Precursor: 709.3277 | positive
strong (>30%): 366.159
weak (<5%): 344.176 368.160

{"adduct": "[2M+Na]+", "formula": "C19H22FN3O2", "fragments": "366.159 C19H22FN3NaO2+", "instrument": "Bruker timsTOF Pro 2", "collision_energy": "40 eV", "ccs": "264.0"}
